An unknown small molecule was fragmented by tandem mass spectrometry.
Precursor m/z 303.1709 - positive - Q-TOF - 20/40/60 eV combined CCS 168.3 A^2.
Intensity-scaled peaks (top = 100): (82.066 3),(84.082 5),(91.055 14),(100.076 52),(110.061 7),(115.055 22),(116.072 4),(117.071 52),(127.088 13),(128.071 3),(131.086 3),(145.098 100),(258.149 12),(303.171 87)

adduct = [M+H]+
neutral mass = 302.1630
precursor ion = C17H23N2O3+
fragments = 145.098 C6H13N2O2+, 117.071 C9H9+, 115.055 C9H7+, 100.076 C5H10NO+, 91.055 C7H7+
diagnostic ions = 91.055 = benzyl/tropylium, 84.082 = tetrahydropyridinium (piperidine type)
formula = C17H22N2O3
rdbe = 8
groups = amide; alcohol; benzene ring; piperidine
smiles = NC(=O)C1(O)CCCN(C(=O)CCC=Cc2ccccc2)C1
